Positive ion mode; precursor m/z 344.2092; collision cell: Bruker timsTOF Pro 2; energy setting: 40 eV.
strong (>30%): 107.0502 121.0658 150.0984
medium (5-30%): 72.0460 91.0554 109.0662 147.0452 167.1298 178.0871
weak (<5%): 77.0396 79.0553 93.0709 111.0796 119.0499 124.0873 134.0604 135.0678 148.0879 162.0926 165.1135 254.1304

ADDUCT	[M+H]+
FORMULA	C18H25N5O2
PRECURSOR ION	C18H26N5O2+
FRAGMENTS	178.0871 C10H12NO2+; 167.1298 C8H15N4+; 121.0658 C8H9O+; 107.0502 C7H7O+; 91.0554 C7H7+
DIAGNOSTIC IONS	91.0554 = benzyl/tropylium, 77.0396 = phenyl
RDBE	9
SMILES	n1nc2n(c1CC)CC(NCc1ccccc1OCC(=O)NC)CC2
NAME	2-{2-[({3-ethyl-5H,6H,7H,8H-[1,2,4]triazolo[4,3-a]pyridin-6-yl}amino)methyl]phenoxy}-N-methylacetamide
